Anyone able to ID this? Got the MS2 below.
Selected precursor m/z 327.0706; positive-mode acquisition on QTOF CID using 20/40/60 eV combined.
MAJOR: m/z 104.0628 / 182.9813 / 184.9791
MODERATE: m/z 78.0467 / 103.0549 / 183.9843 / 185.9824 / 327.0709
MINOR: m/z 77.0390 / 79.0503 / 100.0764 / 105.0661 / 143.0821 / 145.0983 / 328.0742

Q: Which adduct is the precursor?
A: [M+H]+
Q: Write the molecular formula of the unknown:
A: C14H19BrN2O2
Q: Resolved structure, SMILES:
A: Cc1ccc(CN2CC(C)OC(C(N)=O)C2)c(Br)c1
